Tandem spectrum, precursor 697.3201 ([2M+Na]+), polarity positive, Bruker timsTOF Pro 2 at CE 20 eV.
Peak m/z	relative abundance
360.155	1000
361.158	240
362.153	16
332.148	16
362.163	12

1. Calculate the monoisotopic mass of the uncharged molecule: 337.1651
2. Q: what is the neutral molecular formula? C17H19N7O
3. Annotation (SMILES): Cc1cnn(CC2CCCN2C(=O)c2ccccc2-n2cnnn2)c1
